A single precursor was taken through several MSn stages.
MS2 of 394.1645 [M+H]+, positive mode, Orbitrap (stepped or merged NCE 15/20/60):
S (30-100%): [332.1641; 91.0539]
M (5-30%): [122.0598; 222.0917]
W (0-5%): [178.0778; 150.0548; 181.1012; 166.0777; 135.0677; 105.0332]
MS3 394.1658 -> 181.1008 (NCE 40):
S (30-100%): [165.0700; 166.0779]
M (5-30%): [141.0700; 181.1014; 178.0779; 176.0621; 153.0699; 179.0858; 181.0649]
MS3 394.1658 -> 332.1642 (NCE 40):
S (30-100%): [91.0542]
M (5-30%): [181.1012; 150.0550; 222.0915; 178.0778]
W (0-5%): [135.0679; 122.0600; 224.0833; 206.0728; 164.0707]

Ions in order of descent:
C23H24NO5+ -(CH2O3)-> C22H22NO2+
1. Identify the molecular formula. C23H23NO5
2. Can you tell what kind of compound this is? Organic acids and derivatives > Carboxylic acids and derivatives > Amino acids, peptides, and analogues
3. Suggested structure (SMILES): NC(C(=O)O)C(O)c1ccc(OCc2ccccc2)c(OCc2ccccc2)c1
